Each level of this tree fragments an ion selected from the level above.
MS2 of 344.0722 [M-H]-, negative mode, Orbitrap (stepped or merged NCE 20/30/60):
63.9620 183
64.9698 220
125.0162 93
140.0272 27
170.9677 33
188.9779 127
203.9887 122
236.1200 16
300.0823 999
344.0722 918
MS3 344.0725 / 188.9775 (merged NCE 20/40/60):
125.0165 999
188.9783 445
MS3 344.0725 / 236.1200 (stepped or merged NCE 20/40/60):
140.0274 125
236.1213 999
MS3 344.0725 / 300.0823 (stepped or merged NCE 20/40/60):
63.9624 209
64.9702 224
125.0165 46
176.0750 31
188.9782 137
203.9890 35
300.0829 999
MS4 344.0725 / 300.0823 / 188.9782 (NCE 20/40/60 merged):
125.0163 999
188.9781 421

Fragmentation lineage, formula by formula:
C15H19ClNO4S-, minus C8H13NO2 gives C7H6ClO2S-
C15H19ClNO4S-, minus CO2 gives C14H19ClNO2S-, minus C7H13N gives C7H6ClO2S-
FORMULA	C15H20ClNO4S
SMILES	Cc1ccc(Cl)cc1S(=O)(=O)N1CCCC(CCC(=O)O)C1
NAME	3-[1-(5-chloro-2-methylbenzenesulfonyl)piperidin-3-yl]propanoic acid
